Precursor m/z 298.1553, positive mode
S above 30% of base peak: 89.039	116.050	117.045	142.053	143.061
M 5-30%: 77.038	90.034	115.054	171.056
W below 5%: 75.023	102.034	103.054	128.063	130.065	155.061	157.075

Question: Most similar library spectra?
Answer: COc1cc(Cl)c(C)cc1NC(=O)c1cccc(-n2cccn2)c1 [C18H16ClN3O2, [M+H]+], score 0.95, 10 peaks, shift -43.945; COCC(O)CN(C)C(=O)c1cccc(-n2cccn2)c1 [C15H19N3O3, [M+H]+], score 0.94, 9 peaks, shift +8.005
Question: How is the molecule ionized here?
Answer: [M+H]+
Question: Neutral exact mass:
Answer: 297.1477
Question: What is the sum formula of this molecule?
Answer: C17H19N3O2
Question: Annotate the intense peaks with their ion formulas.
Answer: 171.056 C10H7N2O+; 143.061 C9H7N2+; 142.053 C9H6N2+; 130.065 C9H8N+; 116.050 C8H6N+; 90.034 C6H4N+; 89.039 C7H5+; 77.038 C6H5+
Question: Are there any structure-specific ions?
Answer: 77.038 = phenyl
Question: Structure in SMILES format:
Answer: c1ccn(-c2cccc(C(=O)N3CC(C4CCOC4)C3)c2)n1
Question: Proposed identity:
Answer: 1-{3-[3-(oxolan-3-yl)azetidine-1-carbonyl]phenyl}-1H-pyrazole
Question: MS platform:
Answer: Bruker timsTOF Pro 2
Question: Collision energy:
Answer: 60 eV
Question: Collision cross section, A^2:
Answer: 168.3
